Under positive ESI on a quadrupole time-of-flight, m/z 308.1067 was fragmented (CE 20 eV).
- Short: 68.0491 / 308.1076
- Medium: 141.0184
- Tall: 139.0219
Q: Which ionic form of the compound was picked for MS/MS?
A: [M+H]+
Q: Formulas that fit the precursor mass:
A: C14H17N3O3S (+1.2 ppm), C17H13F4N (+3.3 ppm), C11H16ClF2N5O (-5.6 ppm); 47 CHNOPSFCl formulas within 10 ppm
Q: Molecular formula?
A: C14H17N3O3S
Q: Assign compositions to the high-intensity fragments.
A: 139.0219 C7H7OS+
Q: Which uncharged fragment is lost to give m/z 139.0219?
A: C7H11N3O2
Q: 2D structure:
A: Cc1noc(C2CC(O)CN2C(=O)c2cc(C)sc2C)n1
Q: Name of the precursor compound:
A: (3R,5R)-1-(2,5-dimethylthiophene-3-carbonyl)-5-(3-methyl-1,2,4-oxadiazol-5-yl)pyrrolidin-3-ol
